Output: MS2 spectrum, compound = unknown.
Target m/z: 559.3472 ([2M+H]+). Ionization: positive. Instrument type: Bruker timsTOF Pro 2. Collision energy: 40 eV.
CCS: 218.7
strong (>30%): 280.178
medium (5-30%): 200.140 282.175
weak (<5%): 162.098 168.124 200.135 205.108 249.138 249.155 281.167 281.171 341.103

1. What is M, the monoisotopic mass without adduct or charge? 279.1695
2. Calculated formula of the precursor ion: C26H43N10O4+
3. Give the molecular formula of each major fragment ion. 280.178 C13H22N5O2+, 200.140 C9H18N3O2+
4. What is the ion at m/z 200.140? C9H18N3O2+
5. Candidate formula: C13H21N5O2
6. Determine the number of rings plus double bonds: 6
7. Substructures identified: methoxy; tertiary amine; urea; piperidine; pyrazole
8. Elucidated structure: COCCN1C(=O)NC2CN(Cc3cc[nH]n3)CCC21
